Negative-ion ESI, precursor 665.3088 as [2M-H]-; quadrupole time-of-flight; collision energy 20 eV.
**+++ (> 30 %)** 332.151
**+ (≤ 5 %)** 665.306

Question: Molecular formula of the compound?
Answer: C18H23NO5
Question: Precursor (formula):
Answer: C36H45N2O10-
